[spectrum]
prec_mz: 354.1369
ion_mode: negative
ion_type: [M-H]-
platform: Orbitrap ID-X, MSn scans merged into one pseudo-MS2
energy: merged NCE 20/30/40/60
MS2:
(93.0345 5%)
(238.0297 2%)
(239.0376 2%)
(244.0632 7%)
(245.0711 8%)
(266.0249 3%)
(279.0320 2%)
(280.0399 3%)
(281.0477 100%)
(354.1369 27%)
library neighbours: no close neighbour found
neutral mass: 355.1451
formula: C20H22ClN3O
fragments: 281.0477 C16H10ClN2O-, 280.0399 C16H9ClN2O-, 245.0711 C16H9N2O-, 93.0345 C6H5O-
neutral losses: C4H11N (diethylamine) to 281.0477
class: Aminoquinolines and derivatives
smiles: CCN(CC)Cc1cc(Nc2ccnc3cc(Cl)ccc23)ccc1O
name: amodiaquine
